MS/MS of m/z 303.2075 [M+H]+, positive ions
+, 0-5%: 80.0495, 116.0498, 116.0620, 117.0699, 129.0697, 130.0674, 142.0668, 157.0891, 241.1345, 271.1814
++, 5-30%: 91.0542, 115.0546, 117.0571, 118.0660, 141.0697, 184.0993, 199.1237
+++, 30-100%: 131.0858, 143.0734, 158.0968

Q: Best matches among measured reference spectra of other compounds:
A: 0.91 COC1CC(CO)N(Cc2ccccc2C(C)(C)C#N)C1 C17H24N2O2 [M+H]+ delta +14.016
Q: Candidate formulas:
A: C15H27FN2O3 (-1.1 ppm), C18H26N2O2 (+2.6 ppm), C13H24F2N6 (-9.4 ppm); 11 CHNOPSFCl formulas within 10 ppm
Q: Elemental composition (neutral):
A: C18H26N2O2
Q: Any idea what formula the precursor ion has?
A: C18H27N2O2+
Q: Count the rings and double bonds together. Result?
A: 7
Q: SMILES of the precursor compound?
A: COCC1CC(OC)CN1Cc1ccccc1C(C)(C)C#N
Q: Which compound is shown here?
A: 2-(2-{[(2S,4S)-4-methoxy-2-(methoxymethyl)pyrrolidin-1-yl]methyl}phenyl)-2-methylpropanenitrile
Q: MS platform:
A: Bruker timsTOF Pro 2
Q: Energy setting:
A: 40 eV
Q: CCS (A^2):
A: 167.3
